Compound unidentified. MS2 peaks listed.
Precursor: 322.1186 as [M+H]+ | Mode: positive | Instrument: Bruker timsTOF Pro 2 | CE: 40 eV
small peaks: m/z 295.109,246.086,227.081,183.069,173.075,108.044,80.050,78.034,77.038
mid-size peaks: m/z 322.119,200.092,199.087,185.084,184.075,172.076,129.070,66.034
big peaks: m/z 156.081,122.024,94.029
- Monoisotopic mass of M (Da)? 321.1113
- Write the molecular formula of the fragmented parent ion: C18H16N3O3+
- Main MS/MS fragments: 199.087 C12H11N2O+; 185.084 C12H11NO+; 184.075 C12H10NO+; 172.076 C11H10NO+; 156.081 C11H10N+; 122.024 C6H4NO2+; 94.029 C5H4NO+; 66.034 C4H4N+
- m/z 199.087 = C12H11N2O+
- What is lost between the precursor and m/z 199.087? C6H5NO2
- Write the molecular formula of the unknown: C18H15N3O3
- What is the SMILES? O=C(NCc1ccnc(Oc2ccccc2)c1)c1cc[nH]c(=O)c1
